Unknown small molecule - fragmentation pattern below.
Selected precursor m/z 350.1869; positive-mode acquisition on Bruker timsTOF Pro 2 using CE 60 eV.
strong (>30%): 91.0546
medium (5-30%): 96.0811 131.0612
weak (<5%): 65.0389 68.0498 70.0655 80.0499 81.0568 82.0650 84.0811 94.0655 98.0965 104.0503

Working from [M+H]+: M = 350.1869 - 1.0073 = 349.1796 Da.
formula_candidates=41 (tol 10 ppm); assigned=C21H23N3O2; error=+1.7 ppm; rdbe=12
Annotated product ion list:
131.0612 C8H7N2+, loss of C13H17NO2
104.0503 C7H6N+, loss of C14H18N2O2
96.0811 C6H10N+, loss of C15H14N2O2
91.0546 C7H7+, loss of C14H17N3O2; benzyl/tropylium
65.0389 C5H5+, loss of C16H19N3O2
Bond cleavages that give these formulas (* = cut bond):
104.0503 *c1ccccc1C#N
96.0811 *CN1CCC(*)CC1
91.0546 *Cc1ccccc1
With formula C21H23N3O2, the structure that explains the spectrum is N#Cc1ccccc1NC(=O)CN1CCC(OCc2ccccc2)CC1.
